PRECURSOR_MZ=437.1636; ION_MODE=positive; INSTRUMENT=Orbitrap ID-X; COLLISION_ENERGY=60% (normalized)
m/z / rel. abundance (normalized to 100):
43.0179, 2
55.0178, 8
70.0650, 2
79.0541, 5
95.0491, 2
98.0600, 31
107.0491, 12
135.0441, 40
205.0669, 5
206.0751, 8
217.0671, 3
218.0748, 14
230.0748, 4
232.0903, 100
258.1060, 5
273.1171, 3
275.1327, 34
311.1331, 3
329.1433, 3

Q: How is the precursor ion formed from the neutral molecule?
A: [M+H]+
Q: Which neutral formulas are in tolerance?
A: C13H22F2N10O3S (-0.4 ppm), C23H24N4O3S (-1.3 ppm), C19H26ClN6O2P (+4.6 ppm), C13H19F3N10O4 (+4.7 ppm); 107 CHNOPSFCl formulas within 5 ppm
Q: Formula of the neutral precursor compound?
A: C23H24N4O3S
Q: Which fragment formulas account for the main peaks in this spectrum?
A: 275.1327 C14H19N4S+; 232.0903 C12H14N3S+; 218.0748 C11H12N3S+; 135.0441 C8H7O2+; 98.0600 C5H8NO+
Q: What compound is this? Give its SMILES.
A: CCc1csc(-c2ccc(N3CCN(C(=O)C4COc5ccccc5O4)CC3)nc2)n1
Q: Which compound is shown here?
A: 1-(2,3-DIHYDRO-1,4-BENZODIOXINE-2-CARBONYL)-4-[5-(4-ETHYL-1,3-THIAZOL-2-YL)PYRIDIN-2-YL]PIPERAZINE
